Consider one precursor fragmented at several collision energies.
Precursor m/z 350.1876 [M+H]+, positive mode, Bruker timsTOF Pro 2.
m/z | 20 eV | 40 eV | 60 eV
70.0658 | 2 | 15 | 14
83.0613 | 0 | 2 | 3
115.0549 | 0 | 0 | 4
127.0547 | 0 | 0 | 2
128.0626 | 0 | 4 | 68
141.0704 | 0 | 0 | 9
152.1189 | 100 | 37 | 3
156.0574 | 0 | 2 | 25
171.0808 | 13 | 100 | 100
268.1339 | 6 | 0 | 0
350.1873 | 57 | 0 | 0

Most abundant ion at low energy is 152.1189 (C8H14N3+); at high energy it is 171.0808 (C12H11O+).
{"fragments": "171.0808 C12H11O+, 156.0574 C9H6N3+, 152.1189 C8H14N3+, 128.0626 C10H8+, 70.0658 C4H8N+", "formula": "C21H23N3O2", "smiles": "COc1ccc2cccc(CC(=O)N3CCC(n4cc(C)cn4)C3)c2c1", "name": "2-(7-methoxynaphthalen-1-yl)-1-[3-(4-methyl-1H-pyrazol-1-yl)pyrrolidin-1-yl]ethan-1-one"}
